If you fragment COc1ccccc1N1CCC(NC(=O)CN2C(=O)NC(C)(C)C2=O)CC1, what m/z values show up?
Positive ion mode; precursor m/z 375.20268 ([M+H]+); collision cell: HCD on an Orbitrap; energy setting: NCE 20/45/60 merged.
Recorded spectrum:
55.05406 [250] | 121.05189 [237] | 136.07537 [547] |
162.09100 [301] | 168.07649 [184] | 174.09113 [144] |
190.12233 [999] | 375.20200 [528]
